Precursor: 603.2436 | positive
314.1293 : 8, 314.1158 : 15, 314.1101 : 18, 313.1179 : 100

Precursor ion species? [2M+Na]+. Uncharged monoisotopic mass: 290.1267. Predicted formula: C15H18N2O4. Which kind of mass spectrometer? Bruker timsTOF Pro 2. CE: 60 eV. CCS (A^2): 240.3.
